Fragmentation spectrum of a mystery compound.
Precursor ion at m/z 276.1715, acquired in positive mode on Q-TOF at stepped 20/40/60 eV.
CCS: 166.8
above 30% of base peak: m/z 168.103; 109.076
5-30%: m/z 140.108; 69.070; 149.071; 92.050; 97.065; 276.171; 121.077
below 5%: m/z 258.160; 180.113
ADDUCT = [M+H]+
NEUTRAL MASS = 275.1634
PRECURSOR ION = C15H22N3O2+
FORMULA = C15H21N3O2
RDBE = 7
GROUPS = amide; pyridine
SMILES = Cc1ccnc(NC(=O)CN(C)C(=O)C2CCCC2)c1
